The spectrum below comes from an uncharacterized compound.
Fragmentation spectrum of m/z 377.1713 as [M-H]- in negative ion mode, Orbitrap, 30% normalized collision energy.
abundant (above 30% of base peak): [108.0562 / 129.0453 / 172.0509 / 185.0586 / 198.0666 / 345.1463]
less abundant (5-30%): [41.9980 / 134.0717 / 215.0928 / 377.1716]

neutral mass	378.1804
fragments	345.1463 C19H17N6O-, 172.0509 C9H6N3O-, 129.0453 C8H5N2-
diagnostic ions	41.9980 = cyanate
formula	C20H22N6O2
smiles	C(NC(=O)c1cnc2cnccc2c1)C1CC(OC)CN1c1cc(C)ncn1
